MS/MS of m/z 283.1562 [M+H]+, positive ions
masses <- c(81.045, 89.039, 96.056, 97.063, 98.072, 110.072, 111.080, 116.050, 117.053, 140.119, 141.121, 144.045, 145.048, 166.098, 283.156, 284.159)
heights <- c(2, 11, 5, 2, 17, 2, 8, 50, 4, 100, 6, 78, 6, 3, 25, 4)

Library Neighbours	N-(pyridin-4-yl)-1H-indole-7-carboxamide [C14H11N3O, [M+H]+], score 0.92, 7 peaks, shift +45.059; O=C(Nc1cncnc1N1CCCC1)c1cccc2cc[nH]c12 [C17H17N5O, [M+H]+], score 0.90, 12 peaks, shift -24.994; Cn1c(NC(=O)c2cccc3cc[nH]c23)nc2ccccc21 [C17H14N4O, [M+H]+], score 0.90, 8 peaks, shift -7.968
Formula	C16H18N4O
Fragments	144.045 C9H6NO+; 140.119 C7H14N3+; 116.050 C8H6N+
Name	N-(1-methyl-3-propyl-1H-pyrazol-5-yl)-1H-indole-7-carboxamide
Smiles	CCCc1cc(NC(=O)c2cccc3cc[nH]c23)n(C)n1
Instrument	Bruker timsTOF Pro 2
Collision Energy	stepped 20/40/60 eV
Ccs	174.4
